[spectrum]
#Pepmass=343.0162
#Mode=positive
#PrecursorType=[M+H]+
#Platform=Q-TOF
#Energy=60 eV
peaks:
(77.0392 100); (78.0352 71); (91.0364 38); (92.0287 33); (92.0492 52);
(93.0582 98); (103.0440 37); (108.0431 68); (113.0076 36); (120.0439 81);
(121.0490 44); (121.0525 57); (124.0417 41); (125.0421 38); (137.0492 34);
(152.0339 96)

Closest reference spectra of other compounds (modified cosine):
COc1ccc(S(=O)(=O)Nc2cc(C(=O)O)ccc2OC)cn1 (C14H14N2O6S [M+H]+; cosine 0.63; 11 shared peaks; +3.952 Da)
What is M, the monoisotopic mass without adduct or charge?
342.0077
Which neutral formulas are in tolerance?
C12H16Cl2O5S (-1.8 ppm), C10H5F2N6O4P (+3.3 ppm), C13H11ClN2O5S (+3.5 ppm), C10H15ClN2O5S2 (-6.3 ppm), C7H11F4N2O5PS (+7.8 ppm); 141 CHNOPSFCl formulas within 10 ppm
Provide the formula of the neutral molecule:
C13H11ClN2O5S
Assign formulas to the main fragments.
152.0339 C7H6NO3+, 120.0439 C7H6NO+, 108.0431 C6H6NO+, 93.0582 C6H7N+, 92.0492 C6H6N+, 78.0352 C5H4N+, 77.0392 C6H5+
Hallmark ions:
77.0392 = phenyl
Resolved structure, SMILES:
COc1ccc(C(=O)O)cc1NS(=O)(=O)c1cncc(Cl)c1
